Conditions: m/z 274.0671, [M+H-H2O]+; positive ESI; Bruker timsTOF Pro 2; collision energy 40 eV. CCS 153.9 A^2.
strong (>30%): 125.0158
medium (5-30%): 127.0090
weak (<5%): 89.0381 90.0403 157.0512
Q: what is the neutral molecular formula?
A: C12H18ClNO3S
Q: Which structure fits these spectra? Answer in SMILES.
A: OCCC(CC)NS(=O)(=O)c1cccc(Cl)c1C
